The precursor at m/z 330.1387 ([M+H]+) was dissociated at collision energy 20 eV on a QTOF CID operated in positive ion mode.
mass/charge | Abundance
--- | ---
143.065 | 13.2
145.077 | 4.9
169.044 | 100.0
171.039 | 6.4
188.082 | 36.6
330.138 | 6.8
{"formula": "C16H19N5OS", "smiles": "Cc1nc(N(C)C)sc1C(=O)NC(C)c1nc2ccccc2[nH]1"}
